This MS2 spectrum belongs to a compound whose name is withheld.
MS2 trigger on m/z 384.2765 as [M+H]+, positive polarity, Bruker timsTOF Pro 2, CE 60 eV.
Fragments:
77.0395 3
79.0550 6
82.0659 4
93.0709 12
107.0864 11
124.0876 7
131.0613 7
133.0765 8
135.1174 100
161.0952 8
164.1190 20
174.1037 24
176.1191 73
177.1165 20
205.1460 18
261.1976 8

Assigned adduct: [M+H]+. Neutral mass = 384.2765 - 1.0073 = 383.2692 Da.
Candidates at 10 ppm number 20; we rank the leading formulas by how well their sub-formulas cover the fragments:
C22H33N5O +1.9 ppm, 100%
C19H34FN5O2 -1.1 ppm, 91%
C19H37N5OS -6.9 ppm, 91%
C22H33N5O explains the most fragment signal, so it is taken as the formula (+1.9 ppm, 9 rings plus double bonds).
Explaining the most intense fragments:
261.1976 C16H25N2O+, loss of C6H9N3
205.1460 C11H17N4+, loss of C11H17NO
177.1165 C9H13N4+, loss of C13H21NO
176.1191 C10H14N3+, loss of C12H20N2O
174.1037 C10H12N3+, loss of C12H22N2O
164.1190 C9H14N3+, loss of C13H20N2O
135.1174 C10H15+, loss of C12H19N5O
107.0864 C8H11+, loss of C14H23N5O
93.0709 C7H9+, loss of C15H25N5O
Assigned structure C12CC3CC(C1)C(NC(=O)CN1CCCC1c1ccc(N(C)C)nn1)C(C2)C3; molecular formula C22H33N5O.
